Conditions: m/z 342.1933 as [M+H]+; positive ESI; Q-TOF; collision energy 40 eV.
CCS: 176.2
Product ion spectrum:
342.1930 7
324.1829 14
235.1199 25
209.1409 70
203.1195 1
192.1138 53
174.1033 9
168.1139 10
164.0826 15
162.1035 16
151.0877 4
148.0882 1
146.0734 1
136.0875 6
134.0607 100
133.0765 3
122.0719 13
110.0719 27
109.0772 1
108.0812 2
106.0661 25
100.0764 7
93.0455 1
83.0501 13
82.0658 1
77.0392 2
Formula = C18H23N5O2
Groups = amide; aniline nitrogen; pyridine; pyrimidine
Smiles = C1(NC(=O)Cc2cnccc2C)CCOCC1Nc1ccnc(C)n1
